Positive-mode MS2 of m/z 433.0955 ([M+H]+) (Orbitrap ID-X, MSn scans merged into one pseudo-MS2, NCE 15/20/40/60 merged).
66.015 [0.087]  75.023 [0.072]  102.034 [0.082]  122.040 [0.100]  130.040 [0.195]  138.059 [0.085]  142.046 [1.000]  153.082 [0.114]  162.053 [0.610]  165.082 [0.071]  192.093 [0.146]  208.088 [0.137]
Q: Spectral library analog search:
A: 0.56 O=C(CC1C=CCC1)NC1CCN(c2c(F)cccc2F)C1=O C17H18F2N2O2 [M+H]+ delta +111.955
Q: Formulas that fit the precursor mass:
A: C16H19Cl2FN6O3 (+0.6 ppm), C17H16F4N4O3S (+0.7 ppm), C17H25ClF3O3PS (-4.7 ppm); 152 CHNOPSFCl formulas within 5 ppm
Q: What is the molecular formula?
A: C17H16F4N4O3S
Q: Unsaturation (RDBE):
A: 10
Q: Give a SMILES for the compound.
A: N(CCN1c2cc(F)ccc2N(C)S1(=O)=O)C(=O)Nc1ccccc1C(F)(F)F
